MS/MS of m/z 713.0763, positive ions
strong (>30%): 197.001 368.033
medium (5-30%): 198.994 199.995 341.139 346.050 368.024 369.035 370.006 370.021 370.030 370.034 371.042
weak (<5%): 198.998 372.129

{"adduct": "[2M+Na]+", "formula": "C14H16ClNO5S", "rdbe": "7", "smiles": "O=C(NCC1CCS(=O)(=O)C1)c1cc(Cl)c2c(c1)OCCO2", "name": "8-chloro-N-[(1,1-dioxo-1lambda6-thiolan-3-yl)methyl]-2,3-dihydro-1,4-benzodioxine-6-carboxamide", "instrument": "Bruker timsTOF Pro 2", "collision_energy": "60 eV", "ccs": "249.1"}
